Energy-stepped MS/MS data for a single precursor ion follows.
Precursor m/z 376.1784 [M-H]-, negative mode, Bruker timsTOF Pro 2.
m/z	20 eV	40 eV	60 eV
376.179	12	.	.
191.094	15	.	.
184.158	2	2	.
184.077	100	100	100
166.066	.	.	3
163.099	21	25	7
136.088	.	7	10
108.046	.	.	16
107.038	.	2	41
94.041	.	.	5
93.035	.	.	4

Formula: C21H23N5O2
Smiles: O=C(CN1CCCC(c2nnc[nH]2)C1)Nc1ccccc1Oc1ccccc1
